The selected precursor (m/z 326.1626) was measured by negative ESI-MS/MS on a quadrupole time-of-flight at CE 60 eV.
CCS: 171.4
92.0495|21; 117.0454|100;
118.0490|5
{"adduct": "[M-H]-", "formula": "C17H21N5O2", "fragments": "92.0495 C6H6N-", "name": "1-[(1-phenyl-1H-1,2,3,4-tetrazol-5-yl)methyl]-octahydro-1H-indole-2-carboxylic acid", "smiles": "O=C(O)C1CC2CCCCC2N1Cc1nnnn1-c1ccccc1"}
